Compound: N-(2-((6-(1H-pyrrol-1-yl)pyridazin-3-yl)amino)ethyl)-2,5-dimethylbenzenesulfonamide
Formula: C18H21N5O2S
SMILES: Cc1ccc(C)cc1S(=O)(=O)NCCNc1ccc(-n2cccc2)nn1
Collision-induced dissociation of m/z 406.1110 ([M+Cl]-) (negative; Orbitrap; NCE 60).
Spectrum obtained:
(66.0342 41); (78.9726 28); (79.9804 52); (120.0809 120); (159.0663 372);
(184.0423 1000)
